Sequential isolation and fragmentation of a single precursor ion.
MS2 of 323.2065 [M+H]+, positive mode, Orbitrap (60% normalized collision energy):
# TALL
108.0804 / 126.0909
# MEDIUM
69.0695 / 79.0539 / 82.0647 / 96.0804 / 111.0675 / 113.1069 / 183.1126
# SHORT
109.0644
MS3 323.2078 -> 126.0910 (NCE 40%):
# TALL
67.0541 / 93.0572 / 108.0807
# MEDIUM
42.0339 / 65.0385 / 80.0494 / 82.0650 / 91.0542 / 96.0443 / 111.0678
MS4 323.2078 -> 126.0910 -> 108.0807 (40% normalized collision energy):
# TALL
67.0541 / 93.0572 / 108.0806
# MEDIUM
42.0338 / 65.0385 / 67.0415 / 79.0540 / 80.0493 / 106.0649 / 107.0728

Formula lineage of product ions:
C16H27N4O3+ -(C9H15N3O2)-> C7H12NO+ -(H2O)-> C7H10N+
formula	C16H26N4O3
smiles	CC(C)CCc1noc(CNC2C(=O)NCC23CCOCC3)n1
